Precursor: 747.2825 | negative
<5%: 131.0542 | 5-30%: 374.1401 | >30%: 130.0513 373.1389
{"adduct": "[2M-H]-", "neutral_mass": "374.1453", "formula": "C17H21F3N2O4", "smiles": "CC(C)C(NC(=O)N1CCOC(C(=O)O)C1)c1ccc(C(F)(F)F)cc1", "instrument": "Bruker timsTOF Pro 2", "collision_energy": "20/40/60 eV combined", "ccs": "273.5"}
